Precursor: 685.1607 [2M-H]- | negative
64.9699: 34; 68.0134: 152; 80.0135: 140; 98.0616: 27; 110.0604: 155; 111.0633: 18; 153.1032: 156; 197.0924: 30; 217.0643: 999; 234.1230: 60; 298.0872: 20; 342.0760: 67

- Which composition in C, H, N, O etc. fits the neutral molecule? C13H17N3O6S
- What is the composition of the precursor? C26H33N6O12S2-
- What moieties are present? carboxylic acid; amide; sulfonamide; piperazine
- Structure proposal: O=S(=O)(Cc1ccon1)N1CCN(C(=O)C2(C(=O)O)CC2)CC1
- MS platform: Bruker timsTOF Pro 2
- Collision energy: 60 eV
- Collision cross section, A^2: 240.7
